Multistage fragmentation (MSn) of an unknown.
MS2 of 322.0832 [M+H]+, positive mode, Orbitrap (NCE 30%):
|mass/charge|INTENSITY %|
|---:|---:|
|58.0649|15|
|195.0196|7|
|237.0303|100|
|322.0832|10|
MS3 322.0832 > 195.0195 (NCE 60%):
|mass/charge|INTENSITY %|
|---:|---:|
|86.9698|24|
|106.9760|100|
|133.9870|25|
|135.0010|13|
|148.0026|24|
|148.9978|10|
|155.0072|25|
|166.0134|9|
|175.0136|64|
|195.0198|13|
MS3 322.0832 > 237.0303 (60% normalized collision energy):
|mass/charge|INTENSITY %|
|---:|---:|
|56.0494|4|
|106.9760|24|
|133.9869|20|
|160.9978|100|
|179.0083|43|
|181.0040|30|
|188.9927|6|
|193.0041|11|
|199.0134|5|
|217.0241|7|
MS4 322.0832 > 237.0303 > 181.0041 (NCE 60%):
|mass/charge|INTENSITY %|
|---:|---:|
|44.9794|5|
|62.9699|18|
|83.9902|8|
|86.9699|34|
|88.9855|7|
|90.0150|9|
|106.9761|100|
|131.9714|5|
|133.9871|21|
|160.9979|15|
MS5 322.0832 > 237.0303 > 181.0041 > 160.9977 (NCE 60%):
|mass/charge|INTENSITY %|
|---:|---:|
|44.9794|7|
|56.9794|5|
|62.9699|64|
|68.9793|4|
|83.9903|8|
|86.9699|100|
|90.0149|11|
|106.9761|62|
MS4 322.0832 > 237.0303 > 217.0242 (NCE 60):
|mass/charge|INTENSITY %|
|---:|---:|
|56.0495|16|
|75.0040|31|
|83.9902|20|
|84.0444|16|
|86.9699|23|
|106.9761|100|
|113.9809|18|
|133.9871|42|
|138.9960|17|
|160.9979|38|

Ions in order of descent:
C12H15F3N3O2S+ -(C6H9NO2)-> C6H6F3N2S+
C12H15F3N3O2S+ -(C4H7NO)-> C8H8F3N2OS+ -(C3H4O)-> C5H4F3N2S+ -(FH)-> C5H3F2N2S+
C12H15F3N3O2S+ -(C4H7NO)-> C8H8F3N2OS+ -(FH)-> C8H7F2N2OS+
Formula:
C12H14F3N3O2S
Inferred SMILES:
O=C(NC1CC1)C1CN(c2nc(C(F)(F)F)cs2)CCO1
